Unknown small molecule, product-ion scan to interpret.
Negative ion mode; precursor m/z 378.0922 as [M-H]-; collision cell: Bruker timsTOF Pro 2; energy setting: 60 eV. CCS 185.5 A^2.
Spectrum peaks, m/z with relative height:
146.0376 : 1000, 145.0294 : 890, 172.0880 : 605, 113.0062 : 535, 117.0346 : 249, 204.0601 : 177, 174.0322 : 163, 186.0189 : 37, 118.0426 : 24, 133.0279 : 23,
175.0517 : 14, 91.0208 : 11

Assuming [M-H]-, subtracting the adduct gives 378.0922 + 1.0073 = 379.0995 Da for the neutral.
Formula: C20H17N3O3S, +1.1 ppm, RDBE 14 (one of 139 candidates at 10 ppm).
Key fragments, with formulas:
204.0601 C10H10N3S-, loss of C10H6O3
172.0880 C10H10N3-, loss of C10H6O3S
145.0294 C9H5O2-, loss of C11H11N3OS
117.0346 C8H5O-, loss of C12H11N3O2S
Structural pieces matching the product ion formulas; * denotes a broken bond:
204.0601 *Sc1nnc(C)n1Cc1ccccc1
172.0880 *c1nnc(C)n1Cc1ccccc1
145.0294 *c1ccc2c(*)cc(=O)oc2c1
Result: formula C20H17N3O3S, SMILES c1(CSc2nnc(C)n2Cc2ccccc2)cc(=O)oc2cc(O)ccc12
